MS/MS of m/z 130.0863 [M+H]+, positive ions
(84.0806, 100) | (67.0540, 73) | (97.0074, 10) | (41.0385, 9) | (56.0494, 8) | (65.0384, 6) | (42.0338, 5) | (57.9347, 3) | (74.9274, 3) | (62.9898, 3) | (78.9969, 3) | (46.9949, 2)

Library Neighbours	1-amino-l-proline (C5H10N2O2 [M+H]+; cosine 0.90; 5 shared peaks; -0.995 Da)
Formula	C6H11NO2
Fragments	84.0806 C5H10N+, 67.0540 C5H7+, 41.0385 C3H5+
Class	Organic acids and derivatives > Carboxylic acids and derivatives > Amino acids, peptides, and analogues
Np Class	Amino acids and Peptides / Small peptides / Aminoacids
Groups	carboxylic acid; primary amine
Smiles	NC1(C(=O)O)CCCC1
Name	cycloleucine
Instrument	Orbitrap ID-X
Collision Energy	60% (normalized)
